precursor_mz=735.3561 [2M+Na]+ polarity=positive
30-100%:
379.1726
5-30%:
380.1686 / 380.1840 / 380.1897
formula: C19H24N4O3
precursor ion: C38H48N8NaO6+
instrument: Bruker timsTOF Pro 2
collision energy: 20/40/60 eV combined
ccs: 269.9
